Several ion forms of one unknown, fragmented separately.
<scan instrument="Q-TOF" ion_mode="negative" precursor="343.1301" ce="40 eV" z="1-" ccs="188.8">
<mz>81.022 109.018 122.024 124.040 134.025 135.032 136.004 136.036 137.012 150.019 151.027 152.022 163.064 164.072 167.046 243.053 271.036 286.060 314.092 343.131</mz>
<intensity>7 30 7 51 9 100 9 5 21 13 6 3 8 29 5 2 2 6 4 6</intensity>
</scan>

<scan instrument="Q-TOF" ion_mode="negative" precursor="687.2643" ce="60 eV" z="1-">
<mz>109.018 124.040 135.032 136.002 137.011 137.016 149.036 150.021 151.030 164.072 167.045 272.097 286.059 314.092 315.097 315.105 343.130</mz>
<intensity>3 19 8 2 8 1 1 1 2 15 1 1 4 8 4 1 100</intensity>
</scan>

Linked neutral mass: 344.1374 from 343.1301 as [M-H]-; 344.1358 from 687.2643 as [2M-H]-
Question: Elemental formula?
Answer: C18H20N2O5
Question: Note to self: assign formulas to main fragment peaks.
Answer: from the [2M-H]- precursor, 343.130 C18H19N2O5-, 315.097 C16H15N2O5-, 164.072 C9H10NO2-, 124.040 C6H6NO2-
Question: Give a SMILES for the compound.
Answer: c12ccc(OCC)cc1C(NC(=O)c1c[nH]c(=O)cc1OC)CCO2
